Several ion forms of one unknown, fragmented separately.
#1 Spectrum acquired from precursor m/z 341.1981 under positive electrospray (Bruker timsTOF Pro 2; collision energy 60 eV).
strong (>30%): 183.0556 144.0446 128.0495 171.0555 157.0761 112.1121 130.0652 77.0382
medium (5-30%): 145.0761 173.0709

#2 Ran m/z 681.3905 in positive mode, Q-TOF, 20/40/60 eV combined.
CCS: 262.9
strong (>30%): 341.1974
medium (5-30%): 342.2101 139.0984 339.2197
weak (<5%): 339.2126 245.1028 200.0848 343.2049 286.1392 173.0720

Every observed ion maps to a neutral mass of 340.1908 from 341.1981 as [M+H]+; 340.1916 from 681.3905 as [2M+H]+.
1. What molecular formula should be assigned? C19H24N4O2
2. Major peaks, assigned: from the [M+H]+ precursor, 183.0556 C11H7N2O+, 171.0555 C10H7N2O+, 157.0761 C10H9N2+, 128.0495 C9H6N+, 112.1121 C7H14N+
3. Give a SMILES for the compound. CC1CCCC(C)N1C(=O)Cn1cc(C(N)=O)c(-c2ccccc2)n1
4. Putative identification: 1-[2-(2,6-dimethylpiperidin-1-yl)-2-oxoethyl]-3-phenyl-1H-pyrazole-4-carboxamide
